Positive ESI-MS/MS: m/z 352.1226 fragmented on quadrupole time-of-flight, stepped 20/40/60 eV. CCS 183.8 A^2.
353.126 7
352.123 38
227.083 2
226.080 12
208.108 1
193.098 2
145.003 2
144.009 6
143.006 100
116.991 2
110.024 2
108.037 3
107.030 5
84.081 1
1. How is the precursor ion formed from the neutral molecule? [M+H]+
2. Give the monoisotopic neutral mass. 351.1150
3. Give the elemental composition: C17H19ClFN3O2
4. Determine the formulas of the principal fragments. 226.080 C12H14ClFN+; 143.006 C7H5ClF+; 107.030 C7H4F+
5. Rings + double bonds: 9
6. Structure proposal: c1c(C(=O)NC2CCCN(Cc3ccc(F)cc3Cl)C2)noc1C
